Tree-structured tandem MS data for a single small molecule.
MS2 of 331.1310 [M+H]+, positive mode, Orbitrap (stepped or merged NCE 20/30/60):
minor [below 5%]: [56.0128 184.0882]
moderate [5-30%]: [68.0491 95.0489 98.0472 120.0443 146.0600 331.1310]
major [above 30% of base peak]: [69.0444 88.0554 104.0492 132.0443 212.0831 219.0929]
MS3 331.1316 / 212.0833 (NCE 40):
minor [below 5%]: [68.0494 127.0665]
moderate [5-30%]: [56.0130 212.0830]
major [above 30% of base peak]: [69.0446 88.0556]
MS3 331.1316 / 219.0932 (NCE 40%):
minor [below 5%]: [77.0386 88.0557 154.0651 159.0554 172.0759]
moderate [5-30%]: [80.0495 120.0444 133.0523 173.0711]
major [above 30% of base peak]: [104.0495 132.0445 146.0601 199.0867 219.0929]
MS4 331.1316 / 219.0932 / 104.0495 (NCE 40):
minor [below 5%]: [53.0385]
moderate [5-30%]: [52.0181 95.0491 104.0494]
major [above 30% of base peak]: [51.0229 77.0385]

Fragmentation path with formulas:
C15H16FN6O2+, minus C6H5N3 gives C9H11FN3O2+
formula	C15H15FN6O2
smiles	Cc1noc(C2CC(F)CN2C(=O)Cn2nnc3ccccc32)n1
